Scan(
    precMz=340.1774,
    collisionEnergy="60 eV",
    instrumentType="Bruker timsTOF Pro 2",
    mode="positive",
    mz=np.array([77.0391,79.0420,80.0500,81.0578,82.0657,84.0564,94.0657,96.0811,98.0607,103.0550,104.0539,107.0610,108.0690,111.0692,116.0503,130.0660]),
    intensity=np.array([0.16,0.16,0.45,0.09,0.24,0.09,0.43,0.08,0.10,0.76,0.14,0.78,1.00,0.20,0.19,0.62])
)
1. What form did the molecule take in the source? [M+H]+
2. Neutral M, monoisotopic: 339.1695
3. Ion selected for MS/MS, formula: C18H22N5O2+
4. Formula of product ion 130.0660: C9H8N+
5. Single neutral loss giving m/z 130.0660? C9H14N4O2
6. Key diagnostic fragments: 77.0391 = phenyl
7. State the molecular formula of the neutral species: C18H21N5O2
8. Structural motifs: amide; methoxy; nitrile; benzene ring; pyrrolidine
9. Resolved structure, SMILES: COC1CN(C(=O)CCc2ccc(C#N)cc2)CC1c1cn(C)nn1
